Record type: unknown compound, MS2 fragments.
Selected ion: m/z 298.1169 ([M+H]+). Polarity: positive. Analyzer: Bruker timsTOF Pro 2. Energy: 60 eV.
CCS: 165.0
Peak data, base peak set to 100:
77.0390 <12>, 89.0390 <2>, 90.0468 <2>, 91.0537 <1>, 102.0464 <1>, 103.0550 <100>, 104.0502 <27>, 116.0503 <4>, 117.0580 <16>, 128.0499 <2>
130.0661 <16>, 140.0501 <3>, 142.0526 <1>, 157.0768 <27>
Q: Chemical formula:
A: C14H14F3N3O
Q: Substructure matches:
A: amide, benzene ring, imidazole, trifluoromethyl
Q: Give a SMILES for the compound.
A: FC(F)(F)CC(=O)N(C)Cc1nc(-c2ccccc2)c[nH]1
Q: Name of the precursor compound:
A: 3,3,3-trifluoro-N-methyl-N-[(4-phenyl-1H-imidazol-2-yl)methyl]propanamide
